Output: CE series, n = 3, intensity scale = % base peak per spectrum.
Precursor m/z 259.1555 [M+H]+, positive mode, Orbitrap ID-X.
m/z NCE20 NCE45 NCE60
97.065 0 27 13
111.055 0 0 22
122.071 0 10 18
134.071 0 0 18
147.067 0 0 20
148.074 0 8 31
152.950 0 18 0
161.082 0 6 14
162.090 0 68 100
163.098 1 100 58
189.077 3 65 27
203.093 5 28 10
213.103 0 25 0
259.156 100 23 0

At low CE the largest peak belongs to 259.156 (C14H19N4O+); by high CE, 162.090 (C8H10N4+) is largest.
{"formula": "C14H18N4O", "smiles": "Cc1nn(C)c2ncc(NC(=O)C3CC3(C)C)cc12"}
